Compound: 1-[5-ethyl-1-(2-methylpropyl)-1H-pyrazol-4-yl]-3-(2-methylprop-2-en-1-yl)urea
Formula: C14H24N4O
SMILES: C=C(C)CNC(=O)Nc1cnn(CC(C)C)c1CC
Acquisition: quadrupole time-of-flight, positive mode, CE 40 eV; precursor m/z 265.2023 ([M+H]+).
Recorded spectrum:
138.067 999 C6H8N3O+
110.035 172
95.061 109 C5H7N2+
194.129 65 C10H16N3O+
72.081 65 C4H10N+
112.088 29 C5H10N3+
121.041 26 C6H5N2O+
110.072 24 C5H8N3+
